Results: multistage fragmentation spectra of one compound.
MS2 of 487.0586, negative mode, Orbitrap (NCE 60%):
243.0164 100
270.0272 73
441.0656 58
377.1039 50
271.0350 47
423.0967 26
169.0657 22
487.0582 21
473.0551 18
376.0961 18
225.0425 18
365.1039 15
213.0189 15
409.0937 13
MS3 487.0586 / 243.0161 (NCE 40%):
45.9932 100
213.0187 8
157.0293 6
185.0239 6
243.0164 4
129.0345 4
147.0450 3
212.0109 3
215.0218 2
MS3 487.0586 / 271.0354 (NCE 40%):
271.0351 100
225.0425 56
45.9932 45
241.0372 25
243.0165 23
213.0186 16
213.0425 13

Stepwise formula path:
C25H15N2O7S-, minus C12H8O2S gives C13H7N2O5-
Q: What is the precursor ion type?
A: [M-H]-
Q: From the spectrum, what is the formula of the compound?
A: C25H16N2O7S
Q: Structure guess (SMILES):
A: O=c1c2cc([N+](=O)[O-])ccc2oc2cc(NS(=O)(=O)c3ccc(-c4ccccc4)cc3)cc(O)c12
Q: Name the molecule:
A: PGAM1-IN-2
